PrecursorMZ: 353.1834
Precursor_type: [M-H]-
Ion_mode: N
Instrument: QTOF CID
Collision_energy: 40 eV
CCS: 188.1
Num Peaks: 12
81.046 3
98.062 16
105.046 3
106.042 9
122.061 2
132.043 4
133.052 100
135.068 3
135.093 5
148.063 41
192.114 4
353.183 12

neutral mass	354.1917
precursor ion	C17H21N8O-
fragments	148.063 C6H6N5-; 133.052 C6H5N4-; 98.062 C5H8NO-
formula	C17H22N8O
rdbe	11
groups	lactam; aniline nitrogen; pyrazole
smiles	Cc1nnc2ccc(NCC3CCC(=O)N(C)C3c3cnn(C)c3)nn12
